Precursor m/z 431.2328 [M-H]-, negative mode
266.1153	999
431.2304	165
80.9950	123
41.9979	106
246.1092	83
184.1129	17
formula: C22H32F4N2O2
fragments: 41.9979 CNO-
smiles: CC(NC(=O)C(F)(F)C(F)(F)C(=O)NC(C)C1CC2CCC1C2)C1CC2CCC1C2
instrument: Orbitrap ID-X
collision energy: 30% (normalized)
